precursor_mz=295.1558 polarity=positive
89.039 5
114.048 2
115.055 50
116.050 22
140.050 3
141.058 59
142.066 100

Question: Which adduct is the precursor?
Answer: [M+H]+
Question: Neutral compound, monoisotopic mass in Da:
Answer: 294.1481
Question: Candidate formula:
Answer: C17H18N4O
Question: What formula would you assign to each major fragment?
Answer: 142.066 C10H8N+; 141.058 C10H7N+; 140.050 C10H6N+
Question: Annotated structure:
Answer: OC1CC(NCc2ccc3ncccc3c2)C1n1cccn1
Question: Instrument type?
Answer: Bruker timsTOF Pro 2
Question: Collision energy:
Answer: 60 eV
Question: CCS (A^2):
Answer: 170.5
